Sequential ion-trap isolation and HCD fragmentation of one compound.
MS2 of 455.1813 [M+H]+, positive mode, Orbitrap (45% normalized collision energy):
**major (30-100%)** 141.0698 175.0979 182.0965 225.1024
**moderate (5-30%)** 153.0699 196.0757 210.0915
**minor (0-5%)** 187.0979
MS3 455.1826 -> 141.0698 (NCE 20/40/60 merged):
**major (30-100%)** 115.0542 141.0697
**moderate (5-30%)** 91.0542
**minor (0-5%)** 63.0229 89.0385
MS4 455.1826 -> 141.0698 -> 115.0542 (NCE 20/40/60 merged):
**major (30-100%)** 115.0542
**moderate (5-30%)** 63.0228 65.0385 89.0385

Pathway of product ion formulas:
C25H23N6O3+ -(C14H14N6O3)-> C11H9+ -(C2H2)-> C9H7+
{"formula": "C25H22N6O3", "smiles": "Cc1nc(-c2ccc(NC(=O)CN3C(=O)NC(C)(c4ccc5ccccc5c4)C3=O)cc2)n[nH]1"}
